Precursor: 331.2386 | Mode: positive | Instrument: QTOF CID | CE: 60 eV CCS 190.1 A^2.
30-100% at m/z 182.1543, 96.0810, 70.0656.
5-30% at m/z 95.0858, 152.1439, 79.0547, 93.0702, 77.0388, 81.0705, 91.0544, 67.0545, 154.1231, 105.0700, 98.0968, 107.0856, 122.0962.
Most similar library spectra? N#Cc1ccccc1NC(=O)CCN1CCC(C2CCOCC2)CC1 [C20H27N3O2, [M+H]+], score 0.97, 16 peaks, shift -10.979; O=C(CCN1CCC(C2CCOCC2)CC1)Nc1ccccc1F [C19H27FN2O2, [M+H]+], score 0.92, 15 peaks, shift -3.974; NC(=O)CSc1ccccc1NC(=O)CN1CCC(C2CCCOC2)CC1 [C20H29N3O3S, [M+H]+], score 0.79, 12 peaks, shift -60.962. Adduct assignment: [M+H]+. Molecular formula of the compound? C20H30N2O2. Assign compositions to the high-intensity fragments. 182.1543 C11H20NO+; 152.1439 C10H18N+; 96.0810 C6H10N+; 95.0858 C7H11+; 93.0702 C7H9+; 79.0547 C6H7+; 77.0388 C6H5+; 70.0656 C4H8N+. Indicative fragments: 77.0388 = phenyl. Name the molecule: N-methyl-3-[4-(oxan-4-yl)piperidin-1-yl]-N-phenylpropanamide. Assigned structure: CN(C(=O)CCN1CCC(C2CCOCC2)CC1)c1ccccc1.
